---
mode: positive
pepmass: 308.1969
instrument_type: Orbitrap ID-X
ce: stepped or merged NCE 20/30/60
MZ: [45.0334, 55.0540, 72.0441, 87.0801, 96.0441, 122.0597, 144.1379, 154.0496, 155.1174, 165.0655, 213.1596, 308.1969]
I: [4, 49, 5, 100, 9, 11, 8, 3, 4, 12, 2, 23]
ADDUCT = [M+H]+
CANDIDATE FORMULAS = C16H25N3O3 (+0.1 ppm), C11H26ClN7O (+2.9 ppm), C13H26FN3O4 (-3.6 ppm); 6 CHNOPSFCl formulas within 5 ppm
FORMULA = C16H25N3O3
GROUPS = amide, methoxy, piperidine
SMILES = COCC(C)(C)C(=O)N1CCCC(c2noc(C3CC3)n2)C1
